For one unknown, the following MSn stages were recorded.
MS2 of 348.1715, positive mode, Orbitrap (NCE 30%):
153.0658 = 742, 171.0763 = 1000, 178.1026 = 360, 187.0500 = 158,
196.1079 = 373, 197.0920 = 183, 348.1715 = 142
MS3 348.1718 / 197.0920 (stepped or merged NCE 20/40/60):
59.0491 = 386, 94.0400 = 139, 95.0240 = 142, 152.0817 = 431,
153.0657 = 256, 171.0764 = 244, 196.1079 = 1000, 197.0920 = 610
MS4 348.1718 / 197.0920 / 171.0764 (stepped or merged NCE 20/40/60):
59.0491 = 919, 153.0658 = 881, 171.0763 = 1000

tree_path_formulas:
C18H23FN3O3+, minus C9H10FN gives C9H13N2O3+, minus C2H2 gives C7H11N2O3+
{"adduct": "[M+H]+", "formula": "C18H22FN3O3", "smiles": "COCCn1ccc(C(=O)N2CCOC(c3cccc(F)c3)C2C)n1"}
